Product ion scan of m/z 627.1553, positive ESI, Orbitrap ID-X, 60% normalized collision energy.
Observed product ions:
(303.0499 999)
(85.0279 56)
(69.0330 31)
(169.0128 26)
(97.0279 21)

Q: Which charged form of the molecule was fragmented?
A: [M+H]+
Q: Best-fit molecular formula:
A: C27H30O17
Q: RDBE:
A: 13
Q: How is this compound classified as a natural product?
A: Shikimates and Phenylpropanoids; Flavonoids
Q: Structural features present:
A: phenol; alcohol; glycoside; benzene ring
Q: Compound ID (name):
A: Linocinamarin
Q: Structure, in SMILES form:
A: O=c1c(OC2OC(CO)C(O)C(O)C2O)c(-c2ccc(O)cc2)oc2c(OC3OC(CO)C(O)C(O)C3O)c(O)cc(O)c12
